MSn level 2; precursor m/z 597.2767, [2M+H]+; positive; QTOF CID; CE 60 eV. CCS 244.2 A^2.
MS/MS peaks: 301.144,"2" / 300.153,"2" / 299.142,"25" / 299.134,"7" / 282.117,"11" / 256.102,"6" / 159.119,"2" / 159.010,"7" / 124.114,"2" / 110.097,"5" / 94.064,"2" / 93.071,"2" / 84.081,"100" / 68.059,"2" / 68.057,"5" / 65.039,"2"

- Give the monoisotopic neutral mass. 298.1351
- Determine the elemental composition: C14H22N2O3S
- Precursor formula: C28H45N4O6S2+
- What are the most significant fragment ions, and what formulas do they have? 299.142 C14H23N2O3S+, 282.117 C14H20NO3S+, 256.102 C12H18NO3S+, 159.010 C6H7O3S+, 84.081 C5H10N+
- SMILES: Cc1cc(S(=O)(=O)N(C)C2CC3CCC(C2)N3)c(C)o1
